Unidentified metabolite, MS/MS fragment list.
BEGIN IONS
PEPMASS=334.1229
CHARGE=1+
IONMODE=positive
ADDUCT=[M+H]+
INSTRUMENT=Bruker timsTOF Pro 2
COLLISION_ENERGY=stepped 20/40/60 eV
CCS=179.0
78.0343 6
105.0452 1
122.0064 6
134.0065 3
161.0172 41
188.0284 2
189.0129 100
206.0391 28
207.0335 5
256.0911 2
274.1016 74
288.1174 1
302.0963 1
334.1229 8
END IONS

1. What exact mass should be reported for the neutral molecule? 333.1147
2. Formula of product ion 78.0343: C5H4N+
3. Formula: C16H19N3O3S
4. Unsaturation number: 9
5. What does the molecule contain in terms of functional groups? ester, amide, methoxy, pyridine, thiazole
6. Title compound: methyl (2S,3S)-3-methyl-2-{[2-(pyridin-2-yl)-1,3-thiazol-4-yl]formamido}pentanoate
7. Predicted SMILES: CCC(C)C(NC(=O)c1csc(-c2ccccn2)n1)C(=O)OC
